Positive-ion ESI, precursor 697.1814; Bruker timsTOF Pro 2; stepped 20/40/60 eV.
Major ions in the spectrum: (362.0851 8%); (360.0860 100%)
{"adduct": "[2M+Na]+", "formula": "C14H18F3NO3S"}
